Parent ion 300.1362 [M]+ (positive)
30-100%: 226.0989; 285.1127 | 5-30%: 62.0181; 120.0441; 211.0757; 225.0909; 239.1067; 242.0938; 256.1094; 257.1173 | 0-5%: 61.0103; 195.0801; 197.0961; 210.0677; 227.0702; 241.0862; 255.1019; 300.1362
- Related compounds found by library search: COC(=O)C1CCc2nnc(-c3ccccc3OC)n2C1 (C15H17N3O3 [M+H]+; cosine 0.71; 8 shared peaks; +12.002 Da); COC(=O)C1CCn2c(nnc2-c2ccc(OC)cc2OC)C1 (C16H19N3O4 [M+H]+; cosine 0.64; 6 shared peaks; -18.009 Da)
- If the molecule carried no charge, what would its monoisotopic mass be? 300.1362
- Write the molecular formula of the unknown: C18H20O4
- Key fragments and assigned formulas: 285.1127 C17H17O4+, 257.1173 C16H17O3+, 242.0938 C15H14O3+, 226.0989 C15H14O2+, 225.0909 C15H13O2+
- Name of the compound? 2,3,6,7-tetramethoxy-9,10-dihydrophenanthrene
- What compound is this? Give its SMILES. COc1cc2c(cc1OC)-c1cc(OC)c(OC)cc1CC2
- Instrument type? Orbitrap ID-X
- Energy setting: 45% (normalized)
